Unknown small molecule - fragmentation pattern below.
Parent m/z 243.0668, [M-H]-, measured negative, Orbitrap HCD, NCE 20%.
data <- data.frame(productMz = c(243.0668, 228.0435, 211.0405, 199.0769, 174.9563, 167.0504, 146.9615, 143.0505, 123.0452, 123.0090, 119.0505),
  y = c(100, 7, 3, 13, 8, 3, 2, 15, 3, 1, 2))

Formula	C14H12O4
Np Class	Shikimates and Phenylpropanoids; Styrylpyrones
Smiles	COc1cc(C=Cc2ccc(O)cc2)oc(=O)c1
Name	6-[2-(4-Hydroxyphenyl)ethenyl]-4-methoxypyran-2-one
